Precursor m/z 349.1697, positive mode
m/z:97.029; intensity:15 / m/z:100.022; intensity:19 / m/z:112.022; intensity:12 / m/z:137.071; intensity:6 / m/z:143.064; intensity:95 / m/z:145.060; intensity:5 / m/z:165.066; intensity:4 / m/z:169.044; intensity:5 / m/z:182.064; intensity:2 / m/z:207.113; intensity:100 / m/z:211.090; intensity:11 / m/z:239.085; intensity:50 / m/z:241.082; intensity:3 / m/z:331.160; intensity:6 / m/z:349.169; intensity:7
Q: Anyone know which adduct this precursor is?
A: [M+H]+
Q: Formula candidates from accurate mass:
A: C13H27ClF2N2O4 (-0.9 ppm), C17H24N4O2S (+1.2 ppm), C16H29ClN2O2S (-4.0 ppm); 57 CHNOPSFCl formulas within 10 ppm
Q: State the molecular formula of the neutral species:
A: C17H24N4O2S
Q: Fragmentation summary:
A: 239.085 C11H15N2O2S+, 207.113 C11H15N2O2+, 143.064 C6H11N2S+, 100.022 C4H6NS+, 97.029 C5H5O2+
Q: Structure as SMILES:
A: Cc1csc(CN(C)C(=O)C2CCOC2c2cnn(C(C)C)c2)n1
Q: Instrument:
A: Bruker timsTOF Pro 2
Q: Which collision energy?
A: 20 eV
Q: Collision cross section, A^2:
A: 183.4
